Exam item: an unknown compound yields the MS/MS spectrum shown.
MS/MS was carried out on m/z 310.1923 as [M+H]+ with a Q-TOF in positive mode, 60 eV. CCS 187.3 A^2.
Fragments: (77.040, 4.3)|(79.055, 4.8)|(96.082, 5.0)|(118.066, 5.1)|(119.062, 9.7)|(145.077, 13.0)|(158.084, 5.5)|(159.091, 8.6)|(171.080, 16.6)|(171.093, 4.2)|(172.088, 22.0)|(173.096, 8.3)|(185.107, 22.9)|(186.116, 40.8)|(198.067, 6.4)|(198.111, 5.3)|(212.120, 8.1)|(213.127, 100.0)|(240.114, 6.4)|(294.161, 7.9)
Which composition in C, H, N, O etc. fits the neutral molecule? C19H23N3O
Write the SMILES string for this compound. CC1(C)CC1C(=O)Nc1ccc(-c2ncc3n2CCCC3)cc1
